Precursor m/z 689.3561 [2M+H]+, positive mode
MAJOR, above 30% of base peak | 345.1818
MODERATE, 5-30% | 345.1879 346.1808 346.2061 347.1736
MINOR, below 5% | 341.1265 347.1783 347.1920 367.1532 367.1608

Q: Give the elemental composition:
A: C19H24N2O4
Q: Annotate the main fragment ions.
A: 345.1818 C19H25N2O4+
Q: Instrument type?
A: Bruker timsTOF Pro 2
Q: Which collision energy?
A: 20 eV
Q: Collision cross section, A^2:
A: 260.0
